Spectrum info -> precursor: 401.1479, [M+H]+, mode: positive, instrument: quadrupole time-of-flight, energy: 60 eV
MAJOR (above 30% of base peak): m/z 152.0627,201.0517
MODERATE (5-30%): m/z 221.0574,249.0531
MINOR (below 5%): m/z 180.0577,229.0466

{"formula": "C22H19F3N2O2", "smiles": "O=C(NCc1noc2c1CCCC2)c1ccccc1-c1ccc(C(F)(F)F)cc1"}
